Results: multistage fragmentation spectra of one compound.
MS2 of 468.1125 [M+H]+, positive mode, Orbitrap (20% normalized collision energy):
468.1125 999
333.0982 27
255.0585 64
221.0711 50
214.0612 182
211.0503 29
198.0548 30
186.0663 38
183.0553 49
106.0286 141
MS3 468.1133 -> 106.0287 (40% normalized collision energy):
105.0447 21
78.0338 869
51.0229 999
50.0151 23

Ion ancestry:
C25H18N5O3S+ -(C19H14N4O2S)-> C6H4NO+
1. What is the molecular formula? C25H17N5O3S
2. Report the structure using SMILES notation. O=C(NN=Cc1ccc(Sc2nc3ccccc3c(=O)n2-c2ccccc2)o1)c1ccncc1
3. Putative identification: N'-({5-[(4-oxo-3-phenyl-3,4-dihydro-2-quinazolinyl)sulfanyl]-2-furyl}methylene)isonicotinohydrazide
